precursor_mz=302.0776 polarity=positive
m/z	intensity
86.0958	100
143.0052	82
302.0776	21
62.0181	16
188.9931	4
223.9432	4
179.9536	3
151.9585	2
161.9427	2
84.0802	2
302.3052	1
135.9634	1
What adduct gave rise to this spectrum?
[M+H]+
Candidate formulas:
C14H17ClFNOS (-0.1 ppm), C20H9F2N (+0.1 ppm), C11H12FN3O6 (-2.3 ppm), C10H15F3NO4P (+4.1 ppm), C9H12ClN7O3 (+4.3 ppm); 23 CHNOPSFCl formulas within 5 ppm
Formula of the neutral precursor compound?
C14H17ClFNOS
Candidate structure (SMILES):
O=C(CSCc1c(F)cccc1Cl)N1CCCCC1
Which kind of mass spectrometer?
Orbitrap ID-X
Energy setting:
NCE 30
